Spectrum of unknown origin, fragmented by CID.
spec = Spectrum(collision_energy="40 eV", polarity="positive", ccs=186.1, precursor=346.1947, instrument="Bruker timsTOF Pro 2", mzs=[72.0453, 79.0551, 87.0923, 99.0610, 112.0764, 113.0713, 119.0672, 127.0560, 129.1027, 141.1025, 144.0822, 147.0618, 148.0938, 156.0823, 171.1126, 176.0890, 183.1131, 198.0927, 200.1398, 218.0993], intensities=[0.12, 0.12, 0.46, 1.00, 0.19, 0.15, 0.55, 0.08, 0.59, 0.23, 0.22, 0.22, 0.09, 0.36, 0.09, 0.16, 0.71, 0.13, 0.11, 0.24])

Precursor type [M+H]+; M(neutral) = 346.1947 - 1.0073 = 345.1874 Da.
Only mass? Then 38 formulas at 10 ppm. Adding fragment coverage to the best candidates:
C9H25F2N9OS +1.0 ppm, 90%
C16H25F2N3O3 +3.0 ppm, 100%
C19H24FN3O2 +6.3 ppm, 89%
C9H22F3N9O2 +7.4 ppm, 78%
C11H23F4N7O -7.5 ppm, 78%
Going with C16H25F2N3O3 here - most fragments fit it, +3.0 ppm off, RDBE 5.
Given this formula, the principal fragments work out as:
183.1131 C9H15N2O2+, loss of C7H11F2NO
129.1027 C6H13N2O+, loss of C10H13F2NO2
119.0672 C6H9F2+, loss of C10H17N3O3
99.0610 C6H8F+, loss of C10H18FN3O3
87.0923 C4H11N2+, loss of C12H15F2NO3
The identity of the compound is CC(=O)N1CCN(C(=O)CCNC(=O)C2CCC(F)(F)CC2)CC1, formula C16H25F2N3O3.
